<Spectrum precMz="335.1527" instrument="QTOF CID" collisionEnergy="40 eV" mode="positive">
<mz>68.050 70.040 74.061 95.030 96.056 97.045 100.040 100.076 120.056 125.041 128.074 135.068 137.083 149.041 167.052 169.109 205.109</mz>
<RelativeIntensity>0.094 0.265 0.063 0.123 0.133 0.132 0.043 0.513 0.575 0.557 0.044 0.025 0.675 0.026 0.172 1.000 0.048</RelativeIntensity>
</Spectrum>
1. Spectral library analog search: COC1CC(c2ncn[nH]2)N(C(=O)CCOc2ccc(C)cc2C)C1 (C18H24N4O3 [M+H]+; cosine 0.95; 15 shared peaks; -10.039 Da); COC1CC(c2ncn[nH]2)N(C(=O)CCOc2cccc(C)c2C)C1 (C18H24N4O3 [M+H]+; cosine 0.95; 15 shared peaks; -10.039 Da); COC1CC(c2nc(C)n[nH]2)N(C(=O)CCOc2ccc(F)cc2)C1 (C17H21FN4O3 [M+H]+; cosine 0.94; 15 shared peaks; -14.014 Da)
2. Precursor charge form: [M+H]+
3. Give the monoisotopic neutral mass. 334.1441
4. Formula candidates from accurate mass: C17H23N2O3P (+2.4 ppm), C16H19FN4O3 (+3.9 ppm), C9H22N10S2 (-4.8 ppm), C13H23FN4O3S (-6.2 ppm), C16H22ClF3N2 (+9.2 ppm); 55 CHNOPSFCl formulas within 10 ppm
5. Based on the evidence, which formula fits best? C16H19FN4O3
6. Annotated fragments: 125.041 C7H6FO+, 100.076 C5H10NO+, 70.040 C2H4N3+
7. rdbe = 9
8. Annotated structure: COC1CC(c2ncn[nH]2)N(C(=O)CCOc2ccc(F)cc2)C1
